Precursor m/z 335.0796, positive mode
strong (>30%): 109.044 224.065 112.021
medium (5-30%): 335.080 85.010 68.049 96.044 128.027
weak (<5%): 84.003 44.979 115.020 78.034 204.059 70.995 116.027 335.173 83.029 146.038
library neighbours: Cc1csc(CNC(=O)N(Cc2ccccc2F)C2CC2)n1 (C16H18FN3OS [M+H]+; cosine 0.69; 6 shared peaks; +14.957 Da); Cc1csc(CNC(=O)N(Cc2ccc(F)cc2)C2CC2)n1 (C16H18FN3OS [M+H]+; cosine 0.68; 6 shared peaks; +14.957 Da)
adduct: [M+H]+
formula: C15H15FN4S2
fragments: 224.065 C10H11FN3S+; 112.021 C5H6NS+; 109.044 C7H6F+
smiles: Cc1nnc(SCc2ccccc2F)n1NCc1cccs1
instrument: Orbitrap ID-X
collision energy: merged NCE 20/30/60
